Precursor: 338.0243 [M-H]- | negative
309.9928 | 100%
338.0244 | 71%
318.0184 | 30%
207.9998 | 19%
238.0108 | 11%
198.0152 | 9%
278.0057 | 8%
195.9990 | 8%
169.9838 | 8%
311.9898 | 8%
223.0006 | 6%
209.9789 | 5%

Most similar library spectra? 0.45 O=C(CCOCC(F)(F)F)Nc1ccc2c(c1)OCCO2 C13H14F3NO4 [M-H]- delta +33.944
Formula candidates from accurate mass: C16H15ClFNS2 (-0.8 ppm), C13H13ClF3NO2S (+2.4 ppm), C15H12F2NO2PS (+6.3 ppm), C12H10F4NO4P (+9.5 ppm); 106 CHNOPSFCl formulas within 10 ppm
Which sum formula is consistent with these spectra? C13H13ClF3NO2S
What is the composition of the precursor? C13H12ClF3NO2S-
Parent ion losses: FH (hydrogen fluoride) to 318.0184, C2H4 (ethylene) to 309.9928
Canonical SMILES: c1c(Cl)ccc2c1C(NC(=O)COCC(F)(F)F)CCS2
Which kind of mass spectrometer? Bruker timsTOF Pro 2
Collision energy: 20 eV
CCS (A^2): 170.6
